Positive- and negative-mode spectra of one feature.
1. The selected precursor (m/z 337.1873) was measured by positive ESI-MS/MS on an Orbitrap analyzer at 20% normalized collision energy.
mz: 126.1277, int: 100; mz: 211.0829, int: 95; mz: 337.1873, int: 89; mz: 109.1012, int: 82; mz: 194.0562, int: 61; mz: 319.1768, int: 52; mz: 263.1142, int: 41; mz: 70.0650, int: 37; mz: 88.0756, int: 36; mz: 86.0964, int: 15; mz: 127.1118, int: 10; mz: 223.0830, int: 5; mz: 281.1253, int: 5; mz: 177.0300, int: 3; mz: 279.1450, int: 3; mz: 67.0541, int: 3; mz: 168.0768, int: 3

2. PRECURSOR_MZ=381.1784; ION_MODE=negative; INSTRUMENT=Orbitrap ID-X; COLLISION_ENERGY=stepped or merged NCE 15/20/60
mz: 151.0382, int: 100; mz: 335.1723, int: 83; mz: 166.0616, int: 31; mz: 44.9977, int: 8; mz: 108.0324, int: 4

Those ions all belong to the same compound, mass 336.1800 from 337.1873 as [M+H]+, 336.1802 from 381.1784 as [M+HCOO]-.
1. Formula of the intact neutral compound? C16H24N4O4
2. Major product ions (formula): from the [M+HCOO]- precursor, 335.1723 C16H23N4O4-; 166.0616 C7H8N3O2-; 151.0382 C6H5N3O2-; 108.0324 C5H4N2O-
3. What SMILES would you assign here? COc1ncc(NC(=O)NC2CC(C)(C)OC2(C)C)cc1C(N)=O
